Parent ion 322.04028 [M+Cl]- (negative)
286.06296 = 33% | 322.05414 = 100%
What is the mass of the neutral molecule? 287.0713. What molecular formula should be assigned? C16H14ClNO2. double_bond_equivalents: 10. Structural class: Cinnamic acids and derivatives / Cinnamic acid amides. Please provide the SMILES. COc1cccc(NC(=O)C=Cc2ccc(Cl)cc2)c1. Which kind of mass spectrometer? Orbitrap ID-X. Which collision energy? NCE 20.
